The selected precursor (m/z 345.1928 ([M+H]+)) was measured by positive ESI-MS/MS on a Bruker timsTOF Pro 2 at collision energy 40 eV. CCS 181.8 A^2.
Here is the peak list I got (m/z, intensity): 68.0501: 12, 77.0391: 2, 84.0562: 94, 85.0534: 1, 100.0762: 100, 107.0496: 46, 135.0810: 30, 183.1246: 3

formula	C18H24N4O3
smiles	CCOc1ccc(CC(=O)N2CC(OC)CC2c2nncn2C)cc1
name	2-(4-ethoxyphenyl)-1-[(2S,4R)-4-methoxy-2-(4-methyl-4H-1,2,4-triazol-3-yl)pyrrolidin-1-yl]ethan-1-one
